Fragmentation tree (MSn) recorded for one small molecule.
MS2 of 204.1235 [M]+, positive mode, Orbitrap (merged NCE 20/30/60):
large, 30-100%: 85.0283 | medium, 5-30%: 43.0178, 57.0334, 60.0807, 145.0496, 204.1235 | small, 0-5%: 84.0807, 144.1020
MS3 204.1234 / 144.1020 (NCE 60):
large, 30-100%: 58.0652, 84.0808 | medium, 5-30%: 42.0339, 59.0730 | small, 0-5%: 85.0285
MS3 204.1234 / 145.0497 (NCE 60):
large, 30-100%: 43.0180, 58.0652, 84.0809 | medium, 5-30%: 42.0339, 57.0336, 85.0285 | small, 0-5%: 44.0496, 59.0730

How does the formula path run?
C9H18NO4+, minus C2H4O2 gives C7H14NO2+
C9H18NO4+, minus C3H9N gives C6H9O4+
Q: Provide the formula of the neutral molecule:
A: C9H18NO4+
Q: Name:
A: Acetyl-L-carnitine
Q: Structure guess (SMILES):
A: CC(=O)OC(CC(=O)O)C[N+](C)(C)C
Q: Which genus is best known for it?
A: Homo
